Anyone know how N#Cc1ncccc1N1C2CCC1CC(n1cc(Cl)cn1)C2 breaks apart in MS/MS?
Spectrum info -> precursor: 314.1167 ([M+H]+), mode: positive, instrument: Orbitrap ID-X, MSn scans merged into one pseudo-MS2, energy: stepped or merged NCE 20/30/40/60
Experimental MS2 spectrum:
mass | height | Annotation
41.0386 | 9 | C3H5+
65.0385 | 14 | C5H5+
67.0541 | 93 | C5H7+
93.0698 | 17 | C7H9+
105.0447 | 11 | C6H5N2+
132.0556 | 15 | C7H6N3+
146.0713 | 11 | C8H8N3+
170.0713 | 8 | C10H8N3+
195.0916 | 21 | C13H11N2+
196.0869 | 22 | C12H10N3+
212.1183 | 100 | C13H14N3+
314.1168 | 31 | C16H17ClN5+
